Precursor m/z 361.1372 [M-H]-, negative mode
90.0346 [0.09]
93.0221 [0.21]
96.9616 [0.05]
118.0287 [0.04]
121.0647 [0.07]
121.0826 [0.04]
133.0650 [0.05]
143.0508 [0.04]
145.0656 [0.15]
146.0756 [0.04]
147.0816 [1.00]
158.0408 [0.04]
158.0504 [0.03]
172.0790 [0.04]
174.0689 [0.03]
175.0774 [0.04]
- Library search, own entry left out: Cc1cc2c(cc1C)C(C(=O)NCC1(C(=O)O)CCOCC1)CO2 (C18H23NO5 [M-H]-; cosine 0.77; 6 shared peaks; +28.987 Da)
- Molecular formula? C19H20F2N2O3
- Give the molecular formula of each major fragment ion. 147.0816 C10H11O-; 145.0656 C10H9O-; 143.0508 C10H7O-; 133.0650 C9H9O-; 121.0647 C8H9O-; 118.0287 C7H4NO-; 93.0221 C5H3NO-; 90.0346 C6H4N-
- Predicted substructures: amide; benzene ring; pyridine
- Proposed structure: Cc1cc2c(cc1C)OC(C(=O)NCc1ccnc(OCC(F)F)c1)C2
- Which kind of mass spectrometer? Bruker timsTOF Pro 2
- CE: 60 eV
- Collision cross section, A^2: 196.9
